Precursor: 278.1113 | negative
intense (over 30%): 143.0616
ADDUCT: [M-H]-
NEUTRAL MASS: 279.1183
FORMULA: C14H15F2N3O
PRECURSOR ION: C14H14F2N3O-
FRAGMENTS: 143.0616 C9H7N2-
SMILES: CC(F)(F)C(=O)NCCNc1ccc2ccccc2n1
INSTRUMENT: Bruker timsTOF Pro 2
COLLISION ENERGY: 40 eV
CCS: 165.6
